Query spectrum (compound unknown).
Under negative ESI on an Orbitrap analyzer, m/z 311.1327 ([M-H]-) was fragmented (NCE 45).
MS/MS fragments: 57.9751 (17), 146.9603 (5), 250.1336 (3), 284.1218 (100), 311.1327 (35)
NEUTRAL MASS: 312.1409
PRECURSOR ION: C17H19N4S-
FRAGMENTS: 284.1218 C16H18N3S-; 250.1336 C16H16N3-; 57.9751 CNS-
NEUTRAL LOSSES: CHN (hydrogen cyanide) to 284.1218
FORMULA: C17H20N4S
RDBE: 10
GROUPS: aniline nitrogen, nitrile, benzene ring
SMILES: Cc1cccc(NC2=NC(=S)N(CC#N)C23CCCCC3)c1
